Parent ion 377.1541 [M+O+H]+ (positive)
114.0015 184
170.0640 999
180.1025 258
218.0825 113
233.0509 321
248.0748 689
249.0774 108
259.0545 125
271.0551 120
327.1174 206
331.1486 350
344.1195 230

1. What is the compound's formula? C19H24N2O3S
2. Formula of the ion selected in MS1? C19H25N2O4S+
3. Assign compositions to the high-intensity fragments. 344.1195 C18H20N2O3S+, 331.1486 C18H23N2O2S+, 327.1174 C18H19N2O2S+, 271.0551 C14H11N2O2S+, 259.0545 C13H11N2O2S+, 218.0825 C12H12NO3+, 180.1025 C10H14NO2+, 170.0640 C8H12NOS+
4. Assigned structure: COc1ccc2c(c1)N(C(=O)Cc1csc(C(C)(C)C)n1)CC(C)O2
5. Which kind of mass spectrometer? Bruker timsTOF Pro 2
6. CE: 40 eV
7. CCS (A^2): 189.5
